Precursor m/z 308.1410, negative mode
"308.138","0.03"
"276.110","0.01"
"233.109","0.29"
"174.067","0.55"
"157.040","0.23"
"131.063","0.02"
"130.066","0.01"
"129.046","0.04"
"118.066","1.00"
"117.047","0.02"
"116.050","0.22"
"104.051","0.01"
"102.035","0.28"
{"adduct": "[M-H]-", "neutral_mass": "309.1477", "formula": "C18H19N3O2", "smiles": "c1ccc(C(CNC(=O)NCc2ccc(C#N)cc2)OC)cc1", "instrument": "Bruker timsTOF Pro 2", "collision_energy": "stepped 20/40/60 eV", "ccs": "179.7"}
